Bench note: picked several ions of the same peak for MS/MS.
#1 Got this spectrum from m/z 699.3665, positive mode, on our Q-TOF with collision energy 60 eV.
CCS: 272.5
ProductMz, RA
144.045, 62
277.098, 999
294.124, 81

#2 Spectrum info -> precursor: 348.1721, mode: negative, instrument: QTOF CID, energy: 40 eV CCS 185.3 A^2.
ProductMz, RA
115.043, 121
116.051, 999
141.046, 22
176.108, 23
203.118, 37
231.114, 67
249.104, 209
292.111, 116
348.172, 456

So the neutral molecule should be 349.1796 from 699.3665 as [2M+H]+; 349.1794 from 348.1721 as [M-H]-.
1. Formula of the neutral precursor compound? C21H23N3O2
2. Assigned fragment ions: from the [2M+H]+ precursor, 294.124 C17H16N3O2+; 277.098 C17H13N2O2+; 144.045 C9H6NO+
3. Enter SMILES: CC(C)(C)NC(=O)c1cccc(CNC(=O)c2ccc3[nH]ccc3c2)c1
4. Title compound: N-{[3-(tert-butylcarbamoyl)phenyl]methyl}-1H-indole-5-carboxamide
